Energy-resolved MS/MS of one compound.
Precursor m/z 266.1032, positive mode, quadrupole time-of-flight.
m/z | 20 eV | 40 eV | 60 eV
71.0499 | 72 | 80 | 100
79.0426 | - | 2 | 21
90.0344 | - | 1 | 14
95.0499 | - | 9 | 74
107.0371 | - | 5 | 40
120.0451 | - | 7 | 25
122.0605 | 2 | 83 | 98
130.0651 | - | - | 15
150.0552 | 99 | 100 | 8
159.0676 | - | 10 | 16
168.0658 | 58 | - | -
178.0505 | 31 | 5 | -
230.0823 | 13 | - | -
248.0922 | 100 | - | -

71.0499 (C4H7O+) becomes the base peak at high energy, while 248.0922 (C13H14NO4+) holds that role at low energy.
{"adduct": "[M+H]+", "fragments": "248.0922 C13H14NO4+, 230.0823 C13H12NO3+, 178.0505 C9H8NO3+, 168.0658 C8H10NO3+, 159.0676 C10H9NO+, 150.0552 C8H8NO2+, 130.0651 C9H8N+, 122.0605 C7H8NO+", "formula": "C13H15NO5", "name": "5-methoxy-2-[(2S)-oxolane-2-amido]benzoic acid", "smiles": "COc1ccc(NC(=O)C2CCCO2)c(C(=O)O)c1"}
